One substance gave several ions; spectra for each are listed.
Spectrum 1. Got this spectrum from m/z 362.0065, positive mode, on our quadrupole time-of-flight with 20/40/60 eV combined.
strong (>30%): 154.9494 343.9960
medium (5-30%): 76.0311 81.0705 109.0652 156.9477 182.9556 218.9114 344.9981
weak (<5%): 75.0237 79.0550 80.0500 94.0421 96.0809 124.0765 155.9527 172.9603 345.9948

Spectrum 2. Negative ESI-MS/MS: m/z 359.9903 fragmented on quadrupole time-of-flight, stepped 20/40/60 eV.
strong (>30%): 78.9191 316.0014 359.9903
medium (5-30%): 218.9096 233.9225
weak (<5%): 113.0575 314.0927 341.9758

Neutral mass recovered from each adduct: 360.9992 from 362.0065 as [M+H]+; 360.9976 from 359.9903 as [M-H]-.
1. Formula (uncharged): C13H16BrNO4S
2. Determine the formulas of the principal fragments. from the [M+H]+ precursor, 343.9960 C13H15BrNO3S+, 218.9114 C6H4BrO2S+, 154.9494 C6H4Br+, 109.0652 C7H9O+, 76.0311 C6H4+
3. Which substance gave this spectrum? 3-[1-(3-bromobenzenesulfonyl)pyrrolidin-2-yl]propanoic acid
4. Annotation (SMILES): O=C(O)CCC1CCCN1S(=O)(=O)c1cccc(Br)c1
